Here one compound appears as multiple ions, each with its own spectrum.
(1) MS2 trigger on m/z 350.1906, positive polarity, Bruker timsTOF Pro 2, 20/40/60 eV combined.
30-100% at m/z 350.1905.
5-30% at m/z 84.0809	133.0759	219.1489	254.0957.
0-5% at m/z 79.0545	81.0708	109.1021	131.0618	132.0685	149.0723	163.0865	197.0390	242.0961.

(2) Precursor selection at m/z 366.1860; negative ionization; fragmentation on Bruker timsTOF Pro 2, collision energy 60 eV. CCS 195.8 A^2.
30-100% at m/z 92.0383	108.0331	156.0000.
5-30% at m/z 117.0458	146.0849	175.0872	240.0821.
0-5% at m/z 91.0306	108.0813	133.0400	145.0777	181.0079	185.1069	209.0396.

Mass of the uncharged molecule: 367.1939 from 350.1906 as [M+H-H2O]+; 367.1933 from 366.1860 as [M-H]-.
Formula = C18H29N3O3S
Fragments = from the [M-H]- precursor, 185.1069 C12H13N2-, 175.0872 C10H11N2O-, 156.0000 C5H4N2O2S-, 146.0849 C9H10N2-, 92.0383 C5H4N2-
Smiles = CC(C)C(O)C1(CNc2ccc(S(=O)(=O)N3CCCCC3)cn2)CC1
Name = 2-methyl-1-[1-({[5-(piperidine-1-sulfonyl)pyridin-2-yl]amino}methyl)cyclopropyl]propan-1-ol
